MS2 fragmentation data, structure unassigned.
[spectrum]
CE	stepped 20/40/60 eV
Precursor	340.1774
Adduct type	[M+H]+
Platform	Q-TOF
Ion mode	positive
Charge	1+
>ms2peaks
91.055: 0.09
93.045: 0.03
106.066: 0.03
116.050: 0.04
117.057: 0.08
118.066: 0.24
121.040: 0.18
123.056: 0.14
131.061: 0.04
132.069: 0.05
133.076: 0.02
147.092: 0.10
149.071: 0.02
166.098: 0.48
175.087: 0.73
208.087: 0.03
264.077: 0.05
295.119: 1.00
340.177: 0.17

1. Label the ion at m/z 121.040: C6H5N2O+
2. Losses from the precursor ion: C2H7N (dimethylamine or ethylamine) to 295.119
3. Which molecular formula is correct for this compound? C18H21N5O2
4. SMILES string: CN(C)C(=O)c1ccc(NC2CC(=O)N(C)C2c2cccnc2)nc1
5. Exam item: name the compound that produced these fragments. N,N-dimethyl-6-{[(2S,3R)-1-methyl-5-oxo-2-(pyridin-3-yl)pyrrolidin-3-yl]amino}pyridine-3-carboxamide
